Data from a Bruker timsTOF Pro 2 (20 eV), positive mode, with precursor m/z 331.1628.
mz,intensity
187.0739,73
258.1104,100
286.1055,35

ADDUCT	[M+H]+
CANDIDATE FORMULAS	C16H21F3N2O2 (0.0 ppm), C13H28ClFN2O2S (+3.4 ppm), C9H18F4N8O (+4.7 ppm); 43 CHNOPSFCl formulas within 10 ppm
FORMULA	C16H21F3N2O2
PRECURSOR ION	C16H22F3N2O2+
SMILES	CC(NC(=O)C(C)(C)c1cccc(C(F)(F)F)c1)C(=O)N(C)C
